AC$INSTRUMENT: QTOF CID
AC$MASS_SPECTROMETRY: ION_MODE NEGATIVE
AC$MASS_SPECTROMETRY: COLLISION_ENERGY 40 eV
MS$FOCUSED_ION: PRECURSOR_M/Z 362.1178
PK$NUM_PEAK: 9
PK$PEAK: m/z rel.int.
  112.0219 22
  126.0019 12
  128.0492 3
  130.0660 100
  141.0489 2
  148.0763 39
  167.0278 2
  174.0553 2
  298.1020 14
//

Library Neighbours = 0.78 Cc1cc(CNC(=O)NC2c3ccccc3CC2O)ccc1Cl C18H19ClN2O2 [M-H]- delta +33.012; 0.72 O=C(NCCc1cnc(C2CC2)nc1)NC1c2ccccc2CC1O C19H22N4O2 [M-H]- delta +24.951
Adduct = [M+HCOO]-
Neutral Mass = 317.1198
Candidate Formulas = C16H19N3O2S (-0.6 ppm), C9H19N9S2 (-2.8 ppm), C16H16FN3O3 (+6.4 ppm); 49 CHNOPSFCl formulas within 10 ppm
Formula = C16H19N3O2S
Fragments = 148.0763 C9H10NO-, 130.0660 C9H8N-, 112.0219 C5H6NS-
Smiles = Cc1nc(C)c(CNC(=O)NC2c3ccccc3CC2O)s1
